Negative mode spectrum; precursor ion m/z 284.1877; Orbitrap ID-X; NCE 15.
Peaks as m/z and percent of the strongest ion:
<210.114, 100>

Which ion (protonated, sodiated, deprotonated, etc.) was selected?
[M-H]-
Monoisotopic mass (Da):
285.1940
Which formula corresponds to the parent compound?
C15H27NO4
Main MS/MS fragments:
210.114 C11H16NO3-
Give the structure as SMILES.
CC(C)(C)OC(=O)NC(CCC1CCCCC1)C(=O)O
Identify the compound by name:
N-Boc-(R)-2-amino-4-cyclohexylbutanoic acid
